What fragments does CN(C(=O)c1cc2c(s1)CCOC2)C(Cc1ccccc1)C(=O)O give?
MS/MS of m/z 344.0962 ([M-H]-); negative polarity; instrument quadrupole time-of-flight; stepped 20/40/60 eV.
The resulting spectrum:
91.0557=16
103.0555=3
109.0124=56
139.0224=100
147.0448=8
160.0770=25
178.0332=3
196.0437=54
208.0436=12
213.0733=3
236.1083=4
270.0958=23
300.1067=12
344.0961=39
Ion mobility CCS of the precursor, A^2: 184.2
